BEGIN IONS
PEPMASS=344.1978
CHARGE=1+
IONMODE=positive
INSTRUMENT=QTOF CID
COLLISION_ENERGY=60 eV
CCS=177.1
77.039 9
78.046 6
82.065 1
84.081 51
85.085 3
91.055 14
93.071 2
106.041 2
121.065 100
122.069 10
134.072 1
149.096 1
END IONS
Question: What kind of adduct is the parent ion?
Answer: [M+H]+
Question: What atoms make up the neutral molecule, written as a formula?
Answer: C19H25N3O3
Question: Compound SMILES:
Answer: COc1ccc(CC(C)C(=O)N2CCCCC2c2noc(C)n2)cc1
